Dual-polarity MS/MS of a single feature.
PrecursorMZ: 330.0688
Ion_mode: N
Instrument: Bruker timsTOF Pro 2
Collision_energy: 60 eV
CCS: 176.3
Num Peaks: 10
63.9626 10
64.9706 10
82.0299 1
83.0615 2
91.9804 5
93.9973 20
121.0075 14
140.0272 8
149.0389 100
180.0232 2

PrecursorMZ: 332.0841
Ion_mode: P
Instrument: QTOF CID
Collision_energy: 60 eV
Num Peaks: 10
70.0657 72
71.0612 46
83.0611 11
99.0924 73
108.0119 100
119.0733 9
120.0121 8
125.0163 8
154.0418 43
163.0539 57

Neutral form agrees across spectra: 331.0761 from 330.0688 as [M-H]-, 331.0768 from 332.0841 as [M+H]+.
Best-fit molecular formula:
C13H18ClN3O3S
Label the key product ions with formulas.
from the [M-H]- precursor, 149.0389 C4H9N2O2S-, 121.0075 C2H5N2O2S-, 93.9973 CH4NO2S-, 64.9706 HO2S-, 63.9626 O2S-
Molecular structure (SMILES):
Cc1ccc(NC(=O)CN2CCCN(C)S2(=O)=O)cc1Cl
Common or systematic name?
N-(3-chloro-4-methylphenyl)-2-(6-methyl-1,1-dioxo-1lambda6,2,6-thiadiazinan-2-yl)acetamide
